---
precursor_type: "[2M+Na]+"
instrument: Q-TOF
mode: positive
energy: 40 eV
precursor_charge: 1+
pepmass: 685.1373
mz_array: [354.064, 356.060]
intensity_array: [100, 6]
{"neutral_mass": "331.0739", "formula": "C14H13N5O3S"}
